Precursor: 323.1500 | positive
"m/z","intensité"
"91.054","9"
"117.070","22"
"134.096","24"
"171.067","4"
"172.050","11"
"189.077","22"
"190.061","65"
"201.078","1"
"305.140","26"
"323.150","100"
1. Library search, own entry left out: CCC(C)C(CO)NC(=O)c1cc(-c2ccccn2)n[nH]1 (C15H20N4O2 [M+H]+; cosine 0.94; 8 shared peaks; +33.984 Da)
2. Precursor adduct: [M+H]+
3. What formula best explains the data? C18H18N4O2
4. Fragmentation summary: 305.140 C18H17N4O+; 189.077 C9H9N4O+; 172.050 C9H6N3O+; 134.096 C9H12N+; 117.070 C9H9+
5. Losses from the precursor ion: H2O (water) to 305.140
6. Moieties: amide; alcohol; benzene ring; pyridine; pyrazole
7. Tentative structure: O=C(NC(CO)Cc1ccccc1)c1cc(-c2ccccn2)n[nH]1
8. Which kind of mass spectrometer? Orbitrap ID-X
9. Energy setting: NCE 20
